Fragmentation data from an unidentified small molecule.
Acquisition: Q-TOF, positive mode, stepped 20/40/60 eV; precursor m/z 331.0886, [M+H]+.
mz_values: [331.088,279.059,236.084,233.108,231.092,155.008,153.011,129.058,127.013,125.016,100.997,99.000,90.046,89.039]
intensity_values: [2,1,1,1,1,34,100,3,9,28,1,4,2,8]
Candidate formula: C14H19ClN2O3S
Molecular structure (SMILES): Cc1ccc(C(=O)N(CCNS(C)(=O)=O)C2CC2)c(Cl)c1
